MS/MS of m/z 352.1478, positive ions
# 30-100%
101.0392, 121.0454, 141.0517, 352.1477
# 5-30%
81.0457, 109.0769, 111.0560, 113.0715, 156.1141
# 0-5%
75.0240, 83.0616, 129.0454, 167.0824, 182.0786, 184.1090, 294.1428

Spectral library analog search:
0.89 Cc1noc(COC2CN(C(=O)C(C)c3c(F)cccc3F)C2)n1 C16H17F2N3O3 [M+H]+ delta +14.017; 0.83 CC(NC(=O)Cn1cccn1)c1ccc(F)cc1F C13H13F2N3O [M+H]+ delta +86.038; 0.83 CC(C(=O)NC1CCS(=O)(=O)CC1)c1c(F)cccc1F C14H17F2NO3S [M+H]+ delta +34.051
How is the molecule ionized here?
[M+H]+
Which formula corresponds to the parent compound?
C17H19F2N3O3
Formula, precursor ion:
C17H20F2N3O3+
Product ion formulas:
294.1428 C15H18F2N3O+, 156.1141 C7H14N3O+, 141.0517 C8H7F2+, 113.0715 C5H9N2O+
Can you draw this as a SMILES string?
CCc1noc(COC2CN(C(=O)C(C)c3c(F)cccc3F)C2)n1
Give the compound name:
2-(2,6-difluorophenyl)-1-{3-[(3-ethyl-1,2,4-oxadiazol-5-yl)methoxy]azetidin-1-yl}propan-1-one
Instrument:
Bruker timsTOF Pro 2
Which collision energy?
stepped 20/40/60 eV
